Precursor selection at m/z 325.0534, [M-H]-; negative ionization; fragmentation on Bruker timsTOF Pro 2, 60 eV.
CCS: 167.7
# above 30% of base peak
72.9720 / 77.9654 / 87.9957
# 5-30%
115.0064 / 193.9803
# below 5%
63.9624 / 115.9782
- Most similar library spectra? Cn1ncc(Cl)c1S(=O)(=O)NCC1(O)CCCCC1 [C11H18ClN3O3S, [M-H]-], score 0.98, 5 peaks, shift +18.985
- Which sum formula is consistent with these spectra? C13H15ClN4O2S
- Inferred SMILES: n1cc(Cl)c(S(=O)(=O)NC2Cc3ccccc3C2N)n1C
- Name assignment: N-[(1R,2R)-1-amino-2,3-dihydro-1H-inden-2-yl]-4-chloro-1-methyl-1H-pyrazole-5-sulfonamide
